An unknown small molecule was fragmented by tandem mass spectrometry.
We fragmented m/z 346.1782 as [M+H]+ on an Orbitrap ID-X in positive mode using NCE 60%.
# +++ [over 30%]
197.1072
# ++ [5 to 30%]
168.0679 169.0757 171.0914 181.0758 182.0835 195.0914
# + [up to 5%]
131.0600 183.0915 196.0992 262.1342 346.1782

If [M+H]+ is correct, the neutral compound is 346.1782 - 1.0073 = 345.1709 Da.
Filtering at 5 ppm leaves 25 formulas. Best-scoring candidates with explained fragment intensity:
C16H20FN7O -1.2 ppm, 100%
C19H19N7 +2.1 ppm, 98%
C18H24ClN5 -3.2 ppm, 98%
C13H21F2N7O2 -4.5 ppm, 17%
Fragment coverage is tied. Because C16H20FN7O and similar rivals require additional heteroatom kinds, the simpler C19H19N7 is chosen (+2.1 ppm; RDBE 14).
Annotated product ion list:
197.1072 C13H13N2+, loss of C6H7N5
195.0914 C13H11N2+, loss of C6H9N5
182.0835 C12H10N2+, loss of C7H10N5
181.0758 C12H9N2+, loss of C7H11N5
171.0914 C11H11N2+, loss of C8H9N5
169.0757 C11H9N2+, loss of C8H11N5
168.0679 C11H8N2+, loss of C8H12N5
Substructures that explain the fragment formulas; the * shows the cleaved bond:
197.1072 *CCC(CC*)c1ccc2cccnc2n1
195.0914 *CCC(CC*)c1ccc2cccnc2n1
Annotated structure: 2-(1-{5-methyl-[1,2,4]triazolo[1,5-a]pyrimidin-7-yl}piperidin-4-yl)-1,8-naphthyridine (C19H19N7), Cc1cc(N2CCC(c3ccc4cccnc4n3)CC2)n2ncnc2n1
